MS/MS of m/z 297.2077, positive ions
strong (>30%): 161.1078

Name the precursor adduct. [M+H]+. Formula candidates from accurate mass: C18H24N4 (+1.1 ppm), C10H28N6O2S (+3.3 ppm), C12H29ClN4O2 (+8.5 ppm); 13 CHNOPSFCl formulas within 10 ppm. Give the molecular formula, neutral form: C18H24N4. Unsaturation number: 9. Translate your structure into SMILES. c1(CCN(C)Cc2ccc(N3CCCC3)nc2)ccncc1. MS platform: Bruker timsTOF Pro 2. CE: 20 eV. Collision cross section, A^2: 166.8.
